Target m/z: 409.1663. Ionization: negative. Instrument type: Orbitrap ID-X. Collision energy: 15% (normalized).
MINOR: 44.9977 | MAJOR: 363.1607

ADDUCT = [M+HCOO]-
FORMULA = C16H24N6O2S
FRAGMENTS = 363.1607 C16H23N6O2S-
NEUTRAL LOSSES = CH2O2 (formic acid from the adduct) to 363.1607
SMILES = N1(S(=O)(=O)c2ccc(NCc3nnc(C(C)C)n3C)nc2)CCCC1
